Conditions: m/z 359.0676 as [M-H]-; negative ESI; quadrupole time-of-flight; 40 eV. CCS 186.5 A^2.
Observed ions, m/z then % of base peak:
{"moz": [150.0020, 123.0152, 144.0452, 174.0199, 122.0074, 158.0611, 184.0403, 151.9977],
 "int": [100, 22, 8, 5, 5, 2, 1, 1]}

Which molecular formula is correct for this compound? C18H14F2N2O2S. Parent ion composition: C18H13F2N2O2S-. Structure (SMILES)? C=C1c2ccccc2C(=O)N1CC(=O)Nc1ccc(SC(F)F)cc1.
